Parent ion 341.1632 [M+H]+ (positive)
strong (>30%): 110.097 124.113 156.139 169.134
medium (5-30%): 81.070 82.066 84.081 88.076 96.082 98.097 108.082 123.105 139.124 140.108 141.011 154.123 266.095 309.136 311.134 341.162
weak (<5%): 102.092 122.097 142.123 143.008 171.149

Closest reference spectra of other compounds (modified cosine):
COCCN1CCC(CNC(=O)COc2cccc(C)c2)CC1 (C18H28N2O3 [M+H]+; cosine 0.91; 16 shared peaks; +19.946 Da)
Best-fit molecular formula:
C17H25ClN2O3
Label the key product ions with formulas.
169.134 C9H17N2O+, 156.139 C9H18NO+, 110.097 C7H12N+
Ring/double-bond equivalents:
6
Does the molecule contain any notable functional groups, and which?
amide, methoxy, tertiary amine, benzene ring, piperidine, aryl chloride
Suggested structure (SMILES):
COCCN1CCC(CNC(=O)COc2cccc(Cl)c2)CC1
Proper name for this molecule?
2-(3-chlorophenoxy)-N-{[1-(2-methoxyethyl)piperidin-4-yl]methyl}acetamide
Instrument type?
Bruker timsTOF Pro 2
Energy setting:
40 eV
CCS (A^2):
174.4
